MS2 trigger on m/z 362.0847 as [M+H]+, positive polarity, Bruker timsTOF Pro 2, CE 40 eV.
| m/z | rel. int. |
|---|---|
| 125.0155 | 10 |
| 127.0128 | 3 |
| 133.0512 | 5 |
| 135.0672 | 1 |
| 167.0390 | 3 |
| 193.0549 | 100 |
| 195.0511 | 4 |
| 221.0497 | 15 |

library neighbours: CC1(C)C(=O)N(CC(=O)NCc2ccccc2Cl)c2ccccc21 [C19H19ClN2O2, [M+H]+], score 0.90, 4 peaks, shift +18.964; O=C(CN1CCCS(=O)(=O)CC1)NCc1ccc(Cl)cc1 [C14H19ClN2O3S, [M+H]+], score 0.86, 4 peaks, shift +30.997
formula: C16H16ClN5OS
fragments: 221.0497 C9H9N4OS+, 193.0549 C8H9N4S+, 133.0512 C6H5N4+, 125.0155 C7H6Cl+
diagnostic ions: 125.0155 = chlorobenzyl
smiles: CC(Sc1ncnc2c1cnn2C)C(=O)NCc1ccc(Cl)cc1
